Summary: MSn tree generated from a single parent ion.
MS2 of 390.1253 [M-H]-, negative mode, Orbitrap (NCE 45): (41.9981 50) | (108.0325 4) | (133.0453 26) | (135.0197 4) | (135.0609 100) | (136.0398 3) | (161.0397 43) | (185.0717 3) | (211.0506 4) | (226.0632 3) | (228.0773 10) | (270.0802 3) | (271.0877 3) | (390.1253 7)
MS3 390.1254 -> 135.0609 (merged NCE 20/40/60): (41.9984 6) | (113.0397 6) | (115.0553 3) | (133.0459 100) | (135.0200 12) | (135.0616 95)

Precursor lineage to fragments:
C22H17FN3O3- -(C13H9N3O3)-> C9H8F-
1. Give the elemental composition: C22H18FN3O3
2. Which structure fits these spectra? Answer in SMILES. NC(=O)c1cccc(Oc2ccc(NC(=O)C3CC3c3ccc(F)cc3)cn2)c1
